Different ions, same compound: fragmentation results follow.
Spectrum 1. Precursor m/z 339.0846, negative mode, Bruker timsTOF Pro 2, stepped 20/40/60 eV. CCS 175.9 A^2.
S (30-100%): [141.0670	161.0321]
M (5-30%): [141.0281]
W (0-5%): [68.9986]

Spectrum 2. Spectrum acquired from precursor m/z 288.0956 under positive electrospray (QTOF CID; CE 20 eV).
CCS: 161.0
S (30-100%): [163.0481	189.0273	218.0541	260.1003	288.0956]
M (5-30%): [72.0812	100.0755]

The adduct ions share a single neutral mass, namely 304.1152 from 339.0846 as [M+Cl]-; 304.1149 from 288.0956 as [M+H-NH3]+.
What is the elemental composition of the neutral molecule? C12H15F3N4O2
Fragment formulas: from the [M+H-NH3]+ precursor, 260.1003 C11H13F3N3O+; 218.0541 C8H7F3N3O+; 189.0273 C7H4F3N2O+; 163.0481 C6H6F3N2+; 72.0812 C4H10N+
Which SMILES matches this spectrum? CC(C)(CNC(=O)Nc1cc(C(F)(F)F)ccn1)C(N)=O
